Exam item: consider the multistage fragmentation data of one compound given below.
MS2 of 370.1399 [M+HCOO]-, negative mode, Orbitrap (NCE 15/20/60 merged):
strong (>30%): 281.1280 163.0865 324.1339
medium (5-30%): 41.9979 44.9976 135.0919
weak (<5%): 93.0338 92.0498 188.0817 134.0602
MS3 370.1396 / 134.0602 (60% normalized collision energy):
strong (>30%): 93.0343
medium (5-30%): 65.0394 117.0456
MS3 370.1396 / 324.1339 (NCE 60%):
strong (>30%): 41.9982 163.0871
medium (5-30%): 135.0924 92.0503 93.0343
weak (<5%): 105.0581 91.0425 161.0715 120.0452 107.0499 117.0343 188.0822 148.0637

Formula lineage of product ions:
C19H20N3O5-, minus C11H12N2O4 gives C8H8NO-
C19H20N3O5-, minus CH2O2 gives C18H18N3O3-
{"formula": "C18H19N3O3", "smiles": "CN(C)C(=O)c1cccc(NC(=O)NC2COc3ccccc32)c1"}
